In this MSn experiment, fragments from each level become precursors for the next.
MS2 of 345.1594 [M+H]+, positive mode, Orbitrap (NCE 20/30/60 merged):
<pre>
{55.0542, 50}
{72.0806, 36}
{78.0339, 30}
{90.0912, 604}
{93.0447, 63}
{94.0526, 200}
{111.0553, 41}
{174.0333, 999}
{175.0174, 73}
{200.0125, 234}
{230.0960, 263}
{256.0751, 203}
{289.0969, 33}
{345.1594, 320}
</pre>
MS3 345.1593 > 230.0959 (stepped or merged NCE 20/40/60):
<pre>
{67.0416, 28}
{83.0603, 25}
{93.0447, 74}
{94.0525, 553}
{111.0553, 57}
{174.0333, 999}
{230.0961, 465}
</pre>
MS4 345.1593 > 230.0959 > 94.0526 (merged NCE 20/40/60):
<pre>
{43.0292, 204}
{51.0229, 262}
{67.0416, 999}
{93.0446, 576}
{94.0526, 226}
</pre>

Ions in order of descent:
C14H25N4O4S+ -(C5H9NO2)-> C9H16N3O2S+ -(C4H10NO2S)-> C5H6N2+
Question: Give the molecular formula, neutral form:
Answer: C14H24N4O4S
Question: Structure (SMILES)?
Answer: CC(C)(C)NS(=O)(=O)c1ccc(NC(=O)NC(CC)CO)nc1
